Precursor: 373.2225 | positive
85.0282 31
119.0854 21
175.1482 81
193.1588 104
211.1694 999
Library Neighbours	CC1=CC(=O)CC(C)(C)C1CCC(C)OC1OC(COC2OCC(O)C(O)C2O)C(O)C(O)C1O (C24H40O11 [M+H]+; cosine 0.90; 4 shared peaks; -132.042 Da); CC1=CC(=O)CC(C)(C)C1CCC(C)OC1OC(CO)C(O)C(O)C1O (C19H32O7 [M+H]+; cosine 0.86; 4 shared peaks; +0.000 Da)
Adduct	[M+H]+
Candidate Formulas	C19H32O7 (+1.1 ppm), C20H28N4O3 (-2.5 ppm), C11H30FN8O3P (-2.8 ppm); 27 CHNOPSFCl formulas within 5 ppm
Formula	C19H32O7
Fragments	211.1694 C13H23O2+; 193.1588 C13H21O+; 175.1482 C13H19+; 85.0282 C4H5O2+
Class	Fatty acyl glycosides
Smiles	CC1=C(CCC(C)OC2OC(CO)C(O)C(O)C2O)C(C)(C)CCC1=O
Name	Megastigm-5-en-4-one 9-glucoside
Reported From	Lamium album
Instrument	Orbitrap ID-X
Collision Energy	NCE 20%
